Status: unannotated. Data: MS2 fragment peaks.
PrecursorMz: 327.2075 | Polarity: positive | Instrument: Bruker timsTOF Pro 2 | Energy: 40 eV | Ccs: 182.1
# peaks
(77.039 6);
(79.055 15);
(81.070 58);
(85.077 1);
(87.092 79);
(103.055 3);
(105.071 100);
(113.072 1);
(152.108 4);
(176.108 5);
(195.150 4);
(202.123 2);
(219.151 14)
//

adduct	[M+H]+
formula	C20H26N2O2
smiles	Cc1ccccc1CC(=O)N1CCN(C(=O)C2CC=CCC2)CC1
name	1-[4-(cyclohex-3-ene-1-carbonyl)piperazin-1-yl]-2-(2-methylphenyl)ethan-1-one
